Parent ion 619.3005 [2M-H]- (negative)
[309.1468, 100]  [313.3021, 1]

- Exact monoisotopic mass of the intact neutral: 310.1542
- Which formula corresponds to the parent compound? C16H18N6O
- What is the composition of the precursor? C32H35N12O2-
- Which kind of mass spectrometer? Bruker timsTOF Pro 2
- Which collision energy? 20 eV
- CCS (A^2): 265.4
